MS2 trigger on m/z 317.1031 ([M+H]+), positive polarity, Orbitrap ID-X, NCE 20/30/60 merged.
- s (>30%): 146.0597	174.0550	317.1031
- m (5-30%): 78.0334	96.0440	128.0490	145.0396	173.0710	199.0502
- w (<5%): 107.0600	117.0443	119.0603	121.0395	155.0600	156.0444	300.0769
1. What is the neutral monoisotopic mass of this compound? 316.0960
2. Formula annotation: C18H12N4O2
3. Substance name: N-[3-(PYRIDIN-2-YL)-1,2-OXAZOL-5-YL]ISOQUINOLINE-1-CARBOXAMIDE
4. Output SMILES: O=C(Nc1cc(-c2ccccn2)no1)c1nccc2ccccc12
